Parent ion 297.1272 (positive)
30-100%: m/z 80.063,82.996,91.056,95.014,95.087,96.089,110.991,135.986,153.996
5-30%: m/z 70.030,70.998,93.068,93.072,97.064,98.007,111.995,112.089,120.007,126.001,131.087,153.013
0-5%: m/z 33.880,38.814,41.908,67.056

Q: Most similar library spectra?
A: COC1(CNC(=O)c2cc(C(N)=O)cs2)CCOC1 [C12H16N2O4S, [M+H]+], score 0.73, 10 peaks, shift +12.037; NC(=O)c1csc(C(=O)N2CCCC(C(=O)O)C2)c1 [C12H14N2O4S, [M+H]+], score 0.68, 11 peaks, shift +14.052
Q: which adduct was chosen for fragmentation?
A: [M+H]+
Q: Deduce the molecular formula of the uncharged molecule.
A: C14H20N2O3S
Q: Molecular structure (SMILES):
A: COC1(C)CC(NC(=O)c2cc(C(N)=O)cs2)C1(C)C
Q: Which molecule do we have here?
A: N2-(3-methoxy-2,2,3-trimethylcyclobutyl)thiophene-2,4-dicarboxamide
Q: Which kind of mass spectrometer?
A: Bruker timsTOF Pro 2
Q: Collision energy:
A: 60 eV
Q: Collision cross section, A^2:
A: 175.8
